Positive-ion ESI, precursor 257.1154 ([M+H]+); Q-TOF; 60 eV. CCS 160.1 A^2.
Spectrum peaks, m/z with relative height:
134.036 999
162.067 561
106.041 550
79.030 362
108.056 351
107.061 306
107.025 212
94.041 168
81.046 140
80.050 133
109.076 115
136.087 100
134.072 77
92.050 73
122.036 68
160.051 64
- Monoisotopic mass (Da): 256.1073
- Proposed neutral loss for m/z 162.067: C4H5N3
- What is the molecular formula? C12H12N6O
- Substructures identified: amide; aniline nitrogen; pyrimidine
- SMILES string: Nc1nccnc1C(=O)Nc1cnc(C2CC2)nc1
